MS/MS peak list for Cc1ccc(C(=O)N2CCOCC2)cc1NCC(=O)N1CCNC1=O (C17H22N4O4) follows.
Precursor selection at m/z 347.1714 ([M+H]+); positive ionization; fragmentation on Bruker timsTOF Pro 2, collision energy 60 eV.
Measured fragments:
    70.030|6
    77.039|7
    86.048|4
    87.056|10
    89.039|7
    91.055|44
    93.070|8
    99.056|10
    106.066|7
    116.050|4
    117.058|34
    118.066|100
    120.081|46
    127.051|40
    134.061|4
    146.061|35
    148.076|16
    172.076|5
    174.056|6
    233.129|7
Ion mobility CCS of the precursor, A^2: 180.4
